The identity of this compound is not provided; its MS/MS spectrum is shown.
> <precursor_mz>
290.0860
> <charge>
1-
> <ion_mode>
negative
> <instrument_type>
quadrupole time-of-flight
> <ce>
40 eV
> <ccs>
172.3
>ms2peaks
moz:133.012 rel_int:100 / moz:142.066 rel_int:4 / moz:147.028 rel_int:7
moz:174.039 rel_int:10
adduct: [M-H]-
formula: C15H17NO3S
smiles: COC1(C(=O)O)CCN(Cc2csc3ccccc23)C1
